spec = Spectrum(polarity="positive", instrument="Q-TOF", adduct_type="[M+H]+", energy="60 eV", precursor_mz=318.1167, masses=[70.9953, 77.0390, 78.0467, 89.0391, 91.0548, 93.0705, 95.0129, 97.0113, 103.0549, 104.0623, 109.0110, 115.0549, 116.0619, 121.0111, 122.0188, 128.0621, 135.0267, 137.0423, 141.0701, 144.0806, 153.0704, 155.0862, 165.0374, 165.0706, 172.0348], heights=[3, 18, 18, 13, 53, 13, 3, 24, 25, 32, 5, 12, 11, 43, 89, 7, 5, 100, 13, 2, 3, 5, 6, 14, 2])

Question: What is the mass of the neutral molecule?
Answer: 317.1086
Question: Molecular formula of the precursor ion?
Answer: C17H20NO3S+
Question: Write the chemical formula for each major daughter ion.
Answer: 137.0423 C8H9S+; 122.0188 C7H6S+; 121.0111 C7H5S+; 104.0623 C8H8+; 103.0549 C8H7+; 91.0548 C7H7+; 78.0467 C6H6+; 77.0390 C6H5+
Question: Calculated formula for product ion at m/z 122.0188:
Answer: C7H6S+
Question: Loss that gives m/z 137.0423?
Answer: C9H11NO3
Question: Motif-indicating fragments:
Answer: 77.0390 = phenyl
Question: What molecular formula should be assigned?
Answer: C17H19NO3S
Question: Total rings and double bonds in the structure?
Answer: 9
Question: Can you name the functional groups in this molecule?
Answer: amide; thioether; benzene ring; morpholine; furan
Question: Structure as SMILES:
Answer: CSc1ccc(C)c(C(=O)N2CCOC(c3ccco3)C2)c1
